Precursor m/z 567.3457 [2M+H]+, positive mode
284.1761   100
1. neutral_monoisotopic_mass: 283.1685
2. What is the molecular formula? C17H21N3O
3. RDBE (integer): 9
4. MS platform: Bruker timsTOF Pro 2
5. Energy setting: 20 eV
6. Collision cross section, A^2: 235.9
